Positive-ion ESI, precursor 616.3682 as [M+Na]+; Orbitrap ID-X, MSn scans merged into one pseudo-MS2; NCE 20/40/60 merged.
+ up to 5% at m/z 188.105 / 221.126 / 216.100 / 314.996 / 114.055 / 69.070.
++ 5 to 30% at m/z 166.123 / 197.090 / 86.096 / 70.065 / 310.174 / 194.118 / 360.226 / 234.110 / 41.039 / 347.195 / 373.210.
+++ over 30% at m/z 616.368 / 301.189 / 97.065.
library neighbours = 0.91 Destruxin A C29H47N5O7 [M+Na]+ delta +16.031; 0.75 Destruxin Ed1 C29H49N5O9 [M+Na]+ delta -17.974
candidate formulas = C30H51N5O7 (+0.2 ppm), C29H54F3N5S2 (+2.9 ppm), C25H53FN9O2PS (+4.2 ppm), C30H60ClN3O2S2 (-4.3 ppm); 86 CHNOPSFCl formulas within 5 ppm
formula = C30H51N5O7
fragments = 86.096 C5H12N+, 70.065 C4H8N+, 41.039 C3H5+
name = Destruxin B
smiles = CCC(C)C1NC(=O)C2CCCN2C(=O)C(CC(C)C)OC(=O)CCNC(=O)C(C)N(C)C(=O)C(C(C)C)N(C)C1=O
reported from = Metarhizium anisopliae, Alternaria brassicae
